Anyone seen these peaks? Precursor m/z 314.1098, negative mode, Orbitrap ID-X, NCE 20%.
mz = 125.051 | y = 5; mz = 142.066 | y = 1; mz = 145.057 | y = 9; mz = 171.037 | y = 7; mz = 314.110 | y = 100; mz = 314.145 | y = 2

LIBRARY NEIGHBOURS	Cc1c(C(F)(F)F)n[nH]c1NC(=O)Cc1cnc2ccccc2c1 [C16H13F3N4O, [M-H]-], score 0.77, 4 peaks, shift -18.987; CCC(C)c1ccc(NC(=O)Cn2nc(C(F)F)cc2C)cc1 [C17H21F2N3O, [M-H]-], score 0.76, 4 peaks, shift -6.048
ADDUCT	[M-H]-
CANDIDATE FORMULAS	C10H12F3N9 (+1.0 ppm), C12H18FN5O2S (+1.8 ppm), C10H23FN3O3PS (-3.5 ppm), C17H15F2N3O (-3.9 ppm); 21 CHNOPSFCl formulas within 5 ppm
FORMULA	C17H15F2N3O
PRECURSOR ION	C17H14F2N3O-
FRAGMENTS	145.057 C6H7F2N2-, 125.051 C6H6FN2-
SMILES	Cc1cc(C(F)F)nn1CC(=O)Nc1cccc2ccccc12
